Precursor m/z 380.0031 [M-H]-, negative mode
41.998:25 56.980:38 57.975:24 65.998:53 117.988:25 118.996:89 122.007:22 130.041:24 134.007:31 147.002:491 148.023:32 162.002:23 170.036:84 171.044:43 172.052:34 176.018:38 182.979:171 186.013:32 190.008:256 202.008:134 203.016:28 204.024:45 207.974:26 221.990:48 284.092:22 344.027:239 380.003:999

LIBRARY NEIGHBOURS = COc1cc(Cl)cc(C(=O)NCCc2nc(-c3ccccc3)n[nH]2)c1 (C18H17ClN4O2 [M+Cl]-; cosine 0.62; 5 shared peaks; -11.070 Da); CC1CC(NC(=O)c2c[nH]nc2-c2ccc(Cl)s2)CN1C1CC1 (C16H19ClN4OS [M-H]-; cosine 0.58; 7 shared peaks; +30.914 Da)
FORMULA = C16H13Cl2N3O2S
FRAGMENTS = 344.027 C16H11ClN3O2S-; 190.008 C8H4N3OS-; 147.002 C7H3N2S-
DIAGNOSTIC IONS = 41.998 = cyanate
GROUPS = amide, alcohol, benzene ring, thiophene, pyrazole, aryl chloride
SMILES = O=C(NCC(O)c1cccc(Cl)c1)c1cn[nH]c1-c1ccc(Cl)s1
INSTRUMENT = Orbitrap ID-X
COLLISION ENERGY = merged NCE 20/45/60
